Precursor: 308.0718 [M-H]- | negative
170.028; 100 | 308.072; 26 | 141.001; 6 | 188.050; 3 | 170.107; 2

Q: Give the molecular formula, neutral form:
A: C13H15N3O4S
Q: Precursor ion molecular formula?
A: C13H14N3O4S-
Q: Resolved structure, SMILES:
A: CN(Cc1cnn(C)c1)S(=O)(=O)c1cccc(C(=O)O)c1
Q: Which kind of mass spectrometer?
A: Bruker timsTOF Pro 2
Q: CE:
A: 20 eV
Q: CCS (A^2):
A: 163.8
